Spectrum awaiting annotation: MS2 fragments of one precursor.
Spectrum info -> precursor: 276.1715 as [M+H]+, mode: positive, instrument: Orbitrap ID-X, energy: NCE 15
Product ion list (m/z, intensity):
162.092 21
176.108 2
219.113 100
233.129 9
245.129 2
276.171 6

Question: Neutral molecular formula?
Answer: C15H21N3O2
Question: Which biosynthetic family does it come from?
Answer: Alkaloids > Tryptophan alkaloids > Pyrroloindole alkaloids
Question: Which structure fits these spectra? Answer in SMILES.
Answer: CC12CCN(C)C1N(C)c1ccc(OC(=O)NC)cc12
Question: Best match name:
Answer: physostigmine
